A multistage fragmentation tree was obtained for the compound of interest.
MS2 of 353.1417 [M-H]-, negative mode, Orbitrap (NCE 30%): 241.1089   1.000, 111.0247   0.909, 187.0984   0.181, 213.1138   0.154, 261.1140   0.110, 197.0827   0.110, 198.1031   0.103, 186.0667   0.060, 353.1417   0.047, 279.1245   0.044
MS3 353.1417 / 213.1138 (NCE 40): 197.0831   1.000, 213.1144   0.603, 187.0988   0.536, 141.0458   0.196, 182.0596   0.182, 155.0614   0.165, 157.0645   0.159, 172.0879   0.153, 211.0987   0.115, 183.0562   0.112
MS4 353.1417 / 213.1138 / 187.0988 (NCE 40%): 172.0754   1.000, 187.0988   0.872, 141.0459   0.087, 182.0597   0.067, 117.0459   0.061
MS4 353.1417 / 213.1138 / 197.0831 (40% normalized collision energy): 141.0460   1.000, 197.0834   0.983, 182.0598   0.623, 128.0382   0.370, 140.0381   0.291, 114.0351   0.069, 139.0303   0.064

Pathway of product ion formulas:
C19H18FN4O2-, minus C7H5FO2 gives C12H13N4-, minus C2H2 gives C10H11N4-
C19H18FN4O2-, minus C7H5FO2 gives C12H13N4-, minus CH4 gives C11H9N4-
Elemental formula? C19H19FN4O2. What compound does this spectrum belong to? N-[2-(3-ethyl-1H-1,2,4-triazol-5-yl)phenyl]-2-(2-fluorophenoxy)propanamide. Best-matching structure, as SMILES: CCc1nc(-c2ccccc2NC(=O)C(C)Oc2ccccc2F)n[nH]1.
